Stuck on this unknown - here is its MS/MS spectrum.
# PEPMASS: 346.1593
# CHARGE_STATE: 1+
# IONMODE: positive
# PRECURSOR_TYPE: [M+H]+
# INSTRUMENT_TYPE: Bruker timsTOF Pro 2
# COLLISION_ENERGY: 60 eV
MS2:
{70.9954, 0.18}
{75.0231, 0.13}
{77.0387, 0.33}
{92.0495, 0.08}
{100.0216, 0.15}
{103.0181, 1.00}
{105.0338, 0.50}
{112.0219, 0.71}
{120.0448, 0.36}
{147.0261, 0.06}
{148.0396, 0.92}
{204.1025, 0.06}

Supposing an [M+H]+ ion, M works out to 346.1593 - 1.0073 = 345.1520 Da.
At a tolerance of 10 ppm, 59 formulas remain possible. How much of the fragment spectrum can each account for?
C15H24FN3O3S -0.6 ppm, 100%
C16H28NO3PS -2.1 ppm, 100%
C18H23N3O2S +2.7 ppm, 100%
Candidate C18H23N3O2S preferred (+2.7 ppm, RDBE 9); candidates such as C15H24FN3O3S achieve the same coverage only with more heteroatom kinds.
Interpretation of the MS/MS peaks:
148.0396 C8H6NO2+, loss of C10H18N2S
120.0448 C7H6NO+, loss of C11H18N2OS
112.0219 C5H6NS+, loss of C13H18N2O2
105.0338 C7H5O+, loss of C11H19N3OS; benzoyl
103.0181 C7H3O+, loss of C11H21N3OS
100.0216 C4H6NS+, loss of C14H18N2O2
92.0495 C6H6N+, loss of C12H18N2O2S
77.0387 C6H5+, loss of C12H19N3O2S; phenyl
75.0231 C6H3+, loss of C12H21N3O2S
Which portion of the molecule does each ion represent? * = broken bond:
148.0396 *NC(=O)c1ccc(C(*)=O)cc1
120.0448 *NC(=O)c1ccc(*)cc1
112.0219 *Cc1cnc(C)s1
100.0216 *c1cnc(C)s1
The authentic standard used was N4-tert-butyl-N1-methyl-N1-[(2-methyl-1,3-thiazol-5-yl)methyl]benzene-1,4-dicarboxamide, C18H23N3O2S, SMILES Cc1ncc(CN(C)C(=O)c2ccc(C(=O)NC(C)(C)C)cc2)s1.
